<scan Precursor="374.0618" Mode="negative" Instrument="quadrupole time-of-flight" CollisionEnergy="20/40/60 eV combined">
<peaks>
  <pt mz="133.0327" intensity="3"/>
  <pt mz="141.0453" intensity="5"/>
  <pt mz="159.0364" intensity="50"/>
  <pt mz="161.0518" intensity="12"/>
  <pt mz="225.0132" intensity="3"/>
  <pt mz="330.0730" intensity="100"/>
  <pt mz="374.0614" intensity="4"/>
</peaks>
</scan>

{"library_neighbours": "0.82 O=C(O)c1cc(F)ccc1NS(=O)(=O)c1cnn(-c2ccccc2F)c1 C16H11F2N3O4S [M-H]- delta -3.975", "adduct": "[M-H]-", "formula": "C17H14FN3O4S", "fragments": "330.0730 C16H13FN3O2S-, 161.0518 C9H6FN2-, 159.0364 C9H4FN2-, 141.0453 C9H5N2-", "neutral_losses": "CO2 (carbon dioxide) to 330.0730", "smiles": "O=C(O)Cc1cccc(NS(=O)(=O)c2cnn(-c3ccccc3F)c2)c1"}
